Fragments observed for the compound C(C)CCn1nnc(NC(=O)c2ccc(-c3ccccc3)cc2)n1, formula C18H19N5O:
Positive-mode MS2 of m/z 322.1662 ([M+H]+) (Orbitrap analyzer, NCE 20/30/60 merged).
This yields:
m/z,相対強度,帰属
57.0696,2,C4H9+
152.0616,9,C12H8+
153.0694,39,C12H9+
155.0852,5,C12H11+
165.0697,4,C13H9+
171.0802,4,
181.0646,100,C13H9O+
238.0975,2,
266.1036,41,C14H12N5O+
304.1557,4,C18H18N5+
322.1659,67,C18H20N5O+
